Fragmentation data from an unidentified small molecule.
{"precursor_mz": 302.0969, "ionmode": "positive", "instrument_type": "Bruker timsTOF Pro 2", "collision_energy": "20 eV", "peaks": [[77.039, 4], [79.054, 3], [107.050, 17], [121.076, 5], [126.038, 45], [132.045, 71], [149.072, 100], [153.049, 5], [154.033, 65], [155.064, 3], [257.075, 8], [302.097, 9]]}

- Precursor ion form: [M+H]+
- From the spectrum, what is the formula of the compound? C15H15N3O2S
- Which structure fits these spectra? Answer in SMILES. CCc1nc(Cc2nc(COc3ccccc3)no2)cs1
